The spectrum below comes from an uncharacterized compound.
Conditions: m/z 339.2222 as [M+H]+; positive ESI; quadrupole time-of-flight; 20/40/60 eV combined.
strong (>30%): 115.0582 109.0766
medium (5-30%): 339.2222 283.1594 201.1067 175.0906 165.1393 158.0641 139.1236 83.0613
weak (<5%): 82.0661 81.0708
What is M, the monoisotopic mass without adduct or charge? 338.2140
Q: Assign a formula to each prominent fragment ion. 139.1236 C8H15N2+, 115.0582 C6H11S+, 109.0766 C6H9N2+
Precursor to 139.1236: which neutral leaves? C9H16N2OS
Which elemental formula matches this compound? C17H30N4OS
Best-matching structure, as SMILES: Cc1nn(C(C)(C)C)cc1C(C)NC(=O)NCC1(C)CCCS1
